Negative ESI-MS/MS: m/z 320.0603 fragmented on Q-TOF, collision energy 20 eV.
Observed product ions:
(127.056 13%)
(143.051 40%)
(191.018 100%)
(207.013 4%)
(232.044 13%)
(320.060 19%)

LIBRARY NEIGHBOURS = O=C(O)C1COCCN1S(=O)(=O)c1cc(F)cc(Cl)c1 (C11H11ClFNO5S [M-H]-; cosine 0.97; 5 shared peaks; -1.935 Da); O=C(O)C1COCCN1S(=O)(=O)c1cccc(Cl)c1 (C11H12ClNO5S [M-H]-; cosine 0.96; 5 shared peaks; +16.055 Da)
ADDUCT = [M-H]-
NEUTRAL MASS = 321.0671
CANDIDATE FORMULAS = C15H15NO5S (+1.5 ppm), C12H16FNO6S (-2.1 ppm), C10H13ClF5N3O (+2.6 ppm); 72 CHNOPSFCl formulas within 10 ppm
FORMULA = C15H15NO5S
PRECURSOR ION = C15H14NO5S-
FRAGMENTS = 232.044 C12H10NO2S-; 191.018 C10H7O2S-; 127.056 C10H7-
SMILES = O=C(O)C1COCCN1S(=O)(=O)c1cccc2ccccc12
